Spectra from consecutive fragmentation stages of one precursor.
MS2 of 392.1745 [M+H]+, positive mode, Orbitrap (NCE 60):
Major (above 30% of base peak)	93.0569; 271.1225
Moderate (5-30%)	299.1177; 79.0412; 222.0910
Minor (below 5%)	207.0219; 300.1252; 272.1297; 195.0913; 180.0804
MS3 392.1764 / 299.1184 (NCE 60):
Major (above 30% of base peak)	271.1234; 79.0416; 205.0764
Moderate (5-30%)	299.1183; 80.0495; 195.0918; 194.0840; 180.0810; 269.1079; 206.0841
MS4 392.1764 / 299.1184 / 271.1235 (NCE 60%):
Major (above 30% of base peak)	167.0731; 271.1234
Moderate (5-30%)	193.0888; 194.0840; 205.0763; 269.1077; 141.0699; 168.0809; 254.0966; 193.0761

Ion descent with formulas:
C26H22N3O+, minus C6H7N gives C20H15N2O+, minus CO gives C19H15N2+
Formula	C26H21N3O
Smiles	c1cccc2c1C(Cc1ccncc1)(Cc1ccncc1)C(=O)N2c1ccccc1
Name	Linopirdine
